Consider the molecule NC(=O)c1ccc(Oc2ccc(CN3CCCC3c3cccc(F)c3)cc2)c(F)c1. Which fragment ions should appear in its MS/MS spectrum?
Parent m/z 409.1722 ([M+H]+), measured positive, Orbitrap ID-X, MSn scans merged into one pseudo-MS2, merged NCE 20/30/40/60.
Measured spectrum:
44.013:2[CH2NO+] 83.029:14[C5H4F+] 89.038:5[C7H5+] 90.046:7[C7H6+] 107.049:8[C7H7O+] 121.008:7[C7H2FO+] 150.046:8 152.062:18 153.070:12 169.065:3[C12H9O+] 170.053:9[C12H7F+] 171.060:4[C12H8F+] 173.076:13[C12H10F+] 199.055:5[C13H8FO+] 201.058:2[C12H8FNO+] 201.071:3[C13H10FO+] 244.077:100[C14H11FNO2+]
